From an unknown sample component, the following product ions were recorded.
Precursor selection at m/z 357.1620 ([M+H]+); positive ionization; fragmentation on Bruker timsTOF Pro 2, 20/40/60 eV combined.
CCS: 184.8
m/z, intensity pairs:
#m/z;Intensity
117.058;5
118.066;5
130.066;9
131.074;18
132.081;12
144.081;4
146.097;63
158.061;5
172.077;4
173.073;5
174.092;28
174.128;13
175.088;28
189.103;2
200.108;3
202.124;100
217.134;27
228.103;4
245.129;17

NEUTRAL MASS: 356.1536
PRECURSOR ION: C20H22FN2O3+
FRAGMENTS: 245.129 C14H17N2O2+; 174.092 C11H12NO+; 146.097 C10H12N+
FORMULA: C20H21FN2O3
RDBE: 11
GROUPS: amide, benzene ring, aryl fluoride
SMILES: c1cc(F)ccc1OC(C)(C)C(=O)N1CCCc2c(C(N)=O)cccc21
